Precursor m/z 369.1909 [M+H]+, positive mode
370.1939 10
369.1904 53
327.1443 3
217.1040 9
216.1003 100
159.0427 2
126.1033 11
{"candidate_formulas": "C17H28ClF3N2O (-1.6 ppm), C10H22F2N10O3 (-2.2 ppm), C18H23F3N4O (+3.3 ppm), C10H22F6N8 (-9.6 ppm); 58 CHNOPSFCl formulas within 10 ppm", "formula": "C18H23F3N4O", "fragments": "327.1443 C15H18F3N4O+; 216.1003 C11H13F3N+; 126.1033 C6H12N3+", "smiles": "CC(C(=O)Nc1ccnn1C(C)C)N(C)Cc1ccc(C(F)(F)F)cc1", "instrument": "Bruker timsTOF Pro 2", "collision_energy": "20 eV", "ccs": "187.6"}
